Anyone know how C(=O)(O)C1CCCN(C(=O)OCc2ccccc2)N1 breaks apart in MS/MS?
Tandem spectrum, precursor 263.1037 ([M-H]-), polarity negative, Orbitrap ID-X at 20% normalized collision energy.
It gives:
41.9980 18 CNO-
84.0449 2 C4H6NO-
107.0498 16 C7H7O-
111.0559 100 C5H7N2O-
263.1037 17 C13H15N2O4-
